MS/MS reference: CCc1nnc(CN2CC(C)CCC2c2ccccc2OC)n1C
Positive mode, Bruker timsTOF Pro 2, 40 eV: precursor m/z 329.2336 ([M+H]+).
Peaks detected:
{"mz": [91.055, 93.070, 96.081, 112.088, 121.065, 147.081, 189.128, 218.155],
 "ab": [251, 71, 38, 183, 1000, 26, 33, 707]}
Collision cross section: 178.8
